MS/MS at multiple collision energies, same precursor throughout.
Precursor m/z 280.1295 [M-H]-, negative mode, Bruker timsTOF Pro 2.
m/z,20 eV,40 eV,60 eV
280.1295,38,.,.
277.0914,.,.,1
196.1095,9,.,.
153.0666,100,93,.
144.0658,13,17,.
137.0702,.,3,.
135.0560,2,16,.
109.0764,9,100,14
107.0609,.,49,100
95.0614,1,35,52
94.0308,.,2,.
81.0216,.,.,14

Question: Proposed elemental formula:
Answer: C13H19N3O4
Question: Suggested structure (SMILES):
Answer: Cc1cc(C)n(CC(=O)N2CCOC(CC(=O)O)C2)n1
